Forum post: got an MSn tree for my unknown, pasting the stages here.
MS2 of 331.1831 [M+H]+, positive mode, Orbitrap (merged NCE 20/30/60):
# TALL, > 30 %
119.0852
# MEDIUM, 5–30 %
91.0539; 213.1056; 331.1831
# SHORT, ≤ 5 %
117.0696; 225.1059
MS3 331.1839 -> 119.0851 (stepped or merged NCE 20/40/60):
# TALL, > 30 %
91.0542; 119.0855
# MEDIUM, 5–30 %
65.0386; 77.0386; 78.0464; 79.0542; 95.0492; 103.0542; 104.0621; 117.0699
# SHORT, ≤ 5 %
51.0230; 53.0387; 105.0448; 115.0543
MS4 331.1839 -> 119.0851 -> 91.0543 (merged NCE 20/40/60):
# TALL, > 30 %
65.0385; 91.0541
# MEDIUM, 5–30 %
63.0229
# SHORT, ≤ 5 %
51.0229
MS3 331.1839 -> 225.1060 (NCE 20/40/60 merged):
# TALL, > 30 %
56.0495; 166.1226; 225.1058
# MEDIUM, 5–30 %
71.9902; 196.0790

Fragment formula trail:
C19H27N2OS+ -(C10H16N2OS)-> C9H11+ -(C2H4)-> C7H7+
C19H27N2OS+ -(C8H10)-> C11H17N2OS+
Anyone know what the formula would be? C19H26N2OS
SMILES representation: CCCCCc1c(C)[nH]c(SCc2cc(C)ccc2C)nc1=O
